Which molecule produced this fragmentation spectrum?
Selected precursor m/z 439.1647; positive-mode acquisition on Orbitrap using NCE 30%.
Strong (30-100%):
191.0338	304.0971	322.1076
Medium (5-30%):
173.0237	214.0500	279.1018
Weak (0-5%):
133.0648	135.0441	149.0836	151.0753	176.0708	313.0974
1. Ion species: [M+H]+
2. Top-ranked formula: C27H22N2O4
3. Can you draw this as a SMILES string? c1cccc2[nH]cc(C(CNC(=O)c3cc4ccccc4oc3=O)c3ccc(OC)cc3)c12
